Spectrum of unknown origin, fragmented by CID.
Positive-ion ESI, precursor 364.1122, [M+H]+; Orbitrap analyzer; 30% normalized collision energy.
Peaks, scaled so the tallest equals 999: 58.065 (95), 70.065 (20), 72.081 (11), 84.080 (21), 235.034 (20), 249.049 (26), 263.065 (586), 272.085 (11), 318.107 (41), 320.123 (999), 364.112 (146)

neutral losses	CO2 (carbon dioxide) to 320.123; CH2O2 (formic acid (or H2O + CO)) to 318.107
formula	C17H18FN3O3S
groups	carboxylic acid; tertiary amine; aniline nitrogen; thioether; benzene ring; pyridine; piperazine
smiles	CN1CCN(c2c(F)cc3c(=O)c(C(=O)O)cn4c3c2SCC4)CC1
name	Rufloxacin
